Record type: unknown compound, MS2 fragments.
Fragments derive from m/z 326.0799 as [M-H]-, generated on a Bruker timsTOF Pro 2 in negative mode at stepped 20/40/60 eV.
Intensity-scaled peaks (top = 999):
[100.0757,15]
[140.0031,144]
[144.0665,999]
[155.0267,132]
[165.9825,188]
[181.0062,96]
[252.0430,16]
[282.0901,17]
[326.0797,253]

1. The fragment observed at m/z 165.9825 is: C8H3ClO2-
2. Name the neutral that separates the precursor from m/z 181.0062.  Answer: C6H11NO3
3. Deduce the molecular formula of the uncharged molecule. C15H18ClNO5
4. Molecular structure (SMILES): COc1ccc(Cl)cc1CC(=O)N1CCOC(CC(=O)O)C1
